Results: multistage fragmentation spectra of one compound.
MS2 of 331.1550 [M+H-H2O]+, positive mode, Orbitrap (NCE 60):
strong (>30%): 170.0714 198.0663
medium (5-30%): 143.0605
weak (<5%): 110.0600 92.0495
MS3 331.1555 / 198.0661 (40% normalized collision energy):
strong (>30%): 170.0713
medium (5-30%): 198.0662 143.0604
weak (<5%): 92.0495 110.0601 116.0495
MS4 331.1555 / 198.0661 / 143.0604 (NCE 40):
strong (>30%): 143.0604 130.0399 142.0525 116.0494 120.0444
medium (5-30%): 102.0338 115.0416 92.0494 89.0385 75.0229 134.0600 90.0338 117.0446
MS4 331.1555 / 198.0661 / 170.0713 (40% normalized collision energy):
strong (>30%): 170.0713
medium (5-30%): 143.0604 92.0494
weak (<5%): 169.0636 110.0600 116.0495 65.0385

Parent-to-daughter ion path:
C20H19N4O+, minus C9H11N gives C11H8N3O+, minus C2HNO gives C9H7N2+
C20H19N4O+, minus C9H11N gives C11H8N3O+, minus CO gives C10H8N3+
{"formula": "C20H20N4O2", "smiles": "CC(NC(=O)c1ccc(Nc2ncccn2)cc1)C(O)c1ccccc1"}
